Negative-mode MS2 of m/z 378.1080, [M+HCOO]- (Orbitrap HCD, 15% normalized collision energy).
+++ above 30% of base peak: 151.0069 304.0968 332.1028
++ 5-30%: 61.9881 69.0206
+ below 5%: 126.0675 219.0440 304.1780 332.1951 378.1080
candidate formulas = C14H16ClN7O (-2.1 ppm), C17H14F3N3O (+2.7 ppm), C10H25FN3O2PS2 (-3.6 ppm); 39 CHNOPSFCl formulas within 5 ppm
formula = C14H16ClN7O
precursor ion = C15H17ClN7O3-
fragments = 332.1028 C14H15ClN7O-; 151.0069 C7H4ClN2-; 69.0206 CHN4-
neutral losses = CH2O2 (formic acid from the adduct) to 332.1028
groups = amide; benzene ring; imidazole; aryl chloride
smiles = O=C(CCCn1cnnn1)NCCn1cnc2cc(Cl)ccc21
